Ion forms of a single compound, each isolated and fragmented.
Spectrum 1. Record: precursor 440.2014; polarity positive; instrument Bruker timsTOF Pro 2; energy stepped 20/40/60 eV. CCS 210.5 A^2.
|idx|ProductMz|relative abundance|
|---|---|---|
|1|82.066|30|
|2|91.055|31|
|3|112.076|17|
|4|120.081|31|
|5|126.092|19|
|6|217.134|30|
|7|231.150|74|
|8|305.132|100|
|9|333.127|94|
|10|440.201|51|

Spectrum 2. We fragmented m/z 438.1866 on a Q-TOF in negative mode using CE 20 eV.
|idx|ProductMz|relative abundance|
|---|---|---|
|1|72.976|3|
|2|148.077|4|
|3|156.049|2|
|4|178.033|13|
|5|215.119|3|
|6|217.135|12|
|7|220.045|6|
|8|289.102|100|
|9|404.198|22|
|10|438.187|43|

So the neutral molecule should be 439.1941 from 440.2014 as [M+H]+, 439.1939 from 438.1866 as [M-H]-.
Candidate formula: C24H29N3O3S. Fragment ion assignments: from the [M+H]+ precursor, 333.127 C17H21N2O3S+; 231.150 C14H19N2O+; 120.081 C8H10N+; 91.055 C7H7+; 82.066 C5H8N+. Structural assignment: Cc1ccc(NC(=O)CSCC(=O)N2CCC(C(=O)NCc3ccccc3)CC2)cc1.
